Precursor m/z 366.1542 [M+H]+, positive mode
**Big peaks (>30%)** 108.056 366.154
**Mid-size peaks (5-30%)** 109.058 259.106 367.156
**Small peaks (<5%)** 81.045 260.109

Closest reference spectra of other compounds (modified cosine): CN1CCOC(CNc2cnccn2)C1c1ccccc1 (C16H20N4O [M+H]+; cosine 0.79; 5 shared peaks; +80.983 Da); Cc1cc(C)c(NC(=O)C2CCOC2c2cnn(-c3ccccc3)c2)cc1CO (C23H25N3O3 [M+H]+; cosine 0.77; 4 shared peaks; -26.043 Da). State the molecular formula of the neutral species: C17H18F3N5O. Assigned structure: Nc1cnc(CN2CCN(C(=O)c3cccc(C(F)(F)F)c3)CC2)cn1. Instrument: Bruker timsTOF Pro 2. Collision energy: 20 eV. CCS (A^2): 190.2.
